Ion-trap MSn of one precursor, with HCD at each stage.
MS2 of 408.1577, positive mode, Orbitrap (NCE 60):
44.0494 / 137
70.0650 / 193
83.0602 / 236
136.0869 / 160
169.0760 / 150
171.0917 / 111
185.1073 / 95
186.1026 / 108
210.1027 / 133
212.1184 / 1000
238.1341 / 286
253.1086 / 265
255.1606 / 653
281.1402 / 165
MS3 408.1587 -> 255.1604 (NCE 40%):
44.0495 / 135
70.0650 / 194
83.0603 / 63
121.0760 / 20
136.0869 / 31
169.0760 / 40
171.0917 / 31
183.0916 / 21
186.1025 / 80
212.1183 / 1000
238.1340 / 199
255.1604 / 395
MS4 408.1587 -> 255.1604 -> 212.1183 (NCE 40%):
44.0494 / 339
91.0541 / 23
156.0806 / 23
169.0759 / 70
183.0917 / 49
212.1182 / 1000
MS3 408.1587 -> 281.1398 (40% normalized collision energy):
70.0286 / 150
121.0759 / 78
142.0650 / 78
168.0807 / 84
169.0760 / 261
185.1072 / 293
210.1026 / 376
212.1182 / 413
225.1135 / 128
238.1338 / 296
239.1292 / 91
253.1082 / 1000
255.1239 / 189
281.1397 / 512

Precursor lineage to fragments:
C22H23ClN5O+ -(C7H4ClNO)-> C15H19N4+ -(C2H5N)-> C13H14N3+
C22H23ClN5O+ -(C6H6ClN)-> C16H17N4O+
- By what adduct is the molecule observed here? [M+H]+
- Which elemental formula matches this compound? C22H22ClN5O
- What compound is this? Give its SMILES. Cc1ccccc1-c1ccc(N2CCN(C(=O)Nc3ccccc3Cl)CC2)nn1
